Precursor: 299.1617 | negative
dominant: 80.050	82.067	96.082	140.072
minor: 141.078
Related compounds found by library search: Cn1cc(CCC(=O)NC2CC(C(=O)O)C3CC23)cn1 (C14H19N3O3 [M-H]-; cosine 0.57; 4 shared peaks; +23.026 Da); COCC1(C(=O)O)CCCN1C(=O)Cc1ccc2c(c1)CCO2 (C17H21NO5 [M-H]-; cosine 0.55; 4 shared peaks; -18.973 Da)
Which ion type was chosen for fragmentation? [M-H]-
Which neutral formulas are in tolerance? C10H20F4N6 (+1.4 ppm), C14H24N2O5 (+1.5 ppm), C17H29ClS (+3.8 ppm), C7H22ClFN10 (-3.9 ppm), C14H25ClN4O (-9.0 ppm); 21 CHNOPSFCl formulas within 10 ppm
What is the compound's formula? C14H24N2O5
Annotate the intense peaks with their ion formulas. 140.072 C7H10NO2-; 96.082 C6H10N-; 82.067 C5H8N-; 80.050 C5H6N-
Double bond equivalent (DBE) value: 4
Can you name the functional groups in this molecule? carboxylic acid, amide, methoxy, pyrrolidine
Identify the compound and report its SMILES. COCC1(C(=O)O)CCCN1C(=O)CNC(=O)C(C)(C)C
Compound: 1-[2-(2,2-dimethylpropanamido)acetyl]-2-(methoxymethyl)pyrrolidine-2-carboxylic acid
Instrument: Bruker timsTOF Pro 2
CE: 60 eV
CCS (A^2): 171.4
